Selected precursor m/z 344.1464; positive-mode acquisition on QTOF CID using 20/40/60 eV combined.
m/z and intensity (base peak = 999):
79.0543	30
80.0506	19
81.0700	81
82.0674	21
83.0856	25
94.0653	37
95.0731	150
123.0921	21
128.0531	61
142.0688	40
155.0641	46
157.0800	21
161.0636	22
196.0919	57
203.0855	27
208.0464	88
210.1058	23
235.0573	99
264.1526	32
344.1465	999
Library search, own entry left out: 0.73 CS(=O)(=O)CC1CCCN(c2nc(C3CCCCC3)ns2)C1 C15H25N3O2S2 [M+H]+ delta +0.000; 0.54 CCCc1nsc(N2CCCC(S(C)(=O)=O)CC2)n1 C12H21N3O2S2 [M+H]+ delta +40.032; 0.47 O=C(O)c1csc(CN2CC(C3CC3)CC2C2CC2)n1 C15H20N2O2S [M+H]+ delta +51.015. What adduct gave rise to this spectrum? [M+H]+. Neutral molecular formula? C15H25N3O2S2. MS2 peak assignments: 264.1526 C14H22N3S+; 196.0919 C9H14N3S+; 155.0641 C7H11N2S+; 128.0531 C6H10NS+; 95.0731 C6H9N+; 94.0653 C6H8N+; 81.0700 C6H9+. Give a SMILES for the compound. CS(=O)(=O)CC1CCN(c2nc(C3CCCCC3)ns2)CC1. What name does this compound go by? 1-(3-cyclohexyl-1,2,4-thiadiazol-5-yl)-4-(methanesulfonylmethyl)piperidine.
